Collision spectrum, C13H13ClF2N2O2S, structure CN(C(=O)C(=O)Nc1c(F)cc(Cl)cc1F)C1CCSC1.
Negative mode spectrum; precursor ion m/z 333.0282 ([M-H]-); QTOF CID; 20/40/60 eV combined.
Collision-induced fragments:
[128.9912]=6.6 [134.0047]=20.6 [169.9810]=47.8 [183.9972]=10.1 [293.0155]=7.8 [313.0211]=100.0 [333.0285]=13.7
CCS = 172.9
